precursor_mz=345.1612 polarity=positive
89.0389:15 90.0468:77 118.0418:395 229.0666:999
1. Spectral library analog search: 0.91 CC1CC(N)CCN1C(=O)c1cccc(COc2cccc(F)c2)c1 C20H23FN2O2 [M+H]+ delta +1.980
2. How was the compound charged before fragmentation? [M+H]+
3. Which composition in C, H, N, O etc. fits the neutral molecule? C19H21FN2O3
4. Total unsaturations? 10
5. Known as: 2-({3-[(3-fluorophenoxy)methyl]phenyl}formamido)-N,N-dimethylpropanamide
6. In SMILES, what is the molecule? CC(NC(=O)c1cccc(COc2cccc(F)c2)c1)C(=O)N(C)C
7. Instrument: Bruker timsTOF Pro 2
8. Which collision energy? 40 eV
9. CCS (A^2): 249.9
